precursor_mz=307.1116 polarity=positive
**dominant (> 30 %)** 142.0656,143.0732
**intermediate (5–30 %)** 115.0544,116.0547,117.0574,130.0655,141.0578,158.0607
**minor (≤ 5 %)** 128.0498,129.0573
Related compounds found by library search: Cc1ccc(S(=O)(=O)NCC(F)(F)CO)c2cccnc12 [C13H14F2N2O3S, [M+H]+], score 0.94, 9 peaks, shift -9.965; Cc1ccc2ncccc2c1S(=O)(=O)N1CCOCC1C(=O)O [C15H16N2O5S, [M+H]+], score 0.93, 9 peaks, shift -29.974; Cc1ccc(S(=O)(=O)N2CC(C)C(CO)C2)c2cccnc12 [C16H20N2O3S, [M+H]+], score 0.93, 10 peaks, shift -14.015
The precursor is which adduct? [M+H]+
Which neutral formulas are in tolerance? C11H21ClF2O5 (-0.8 ppm), C15H16ClFN4 (-1.4 ppm), C15H18N2O3S (+1.7 ppm), C12H16F2N2O5 (+5.2 ppm); 50 CHNOPSFCl formulas within 10 ppm
Predicted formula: C15H18N2O3S
Precursor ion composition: C15H19N2O3S+
Peak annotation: 143.0732 C10H9N+, 142.0656 C10H8N+, 130.0655 C9H8N+, 129.0573 C9H7N+
What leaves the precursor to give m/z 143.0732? C5H10NO3S
What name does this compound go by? N-(2-cyclopropyl-2-hydroxyethyl)-6-methylquinoline-5-sulfonamide
Elucidated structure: Cc1ccc2ncccc2c1S(=O)(=O)NCC(O)C1CC1
Instrument: Bruker timsTOF Pro 2
Collision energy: 60 eV
Collision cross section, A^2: 172.0
